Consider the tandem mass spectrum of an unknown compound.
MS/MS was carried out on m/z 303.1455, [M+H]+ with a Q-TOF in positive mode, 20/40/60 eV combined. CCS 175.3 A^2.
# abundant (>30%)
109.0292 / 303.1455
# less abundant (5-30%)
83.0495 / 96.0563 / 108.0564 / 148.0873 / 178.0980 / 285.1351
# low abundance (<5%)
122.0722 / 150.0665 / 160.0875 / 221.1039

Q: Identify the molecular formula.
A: C15H18N4O3
Q: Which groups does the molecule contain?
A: amide; aniline nitrogen; furan; pyrimidine
Q: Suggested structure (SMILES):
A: Cc1ccoc1C(=O)NC1CCOCC1Nc1ccncn1
Q: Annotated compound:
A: 3-methyl-N-[(3S,4S)-3-[(pyrimidin-4-yl)amino]oxan-4-yl]furan-2-carboxamide
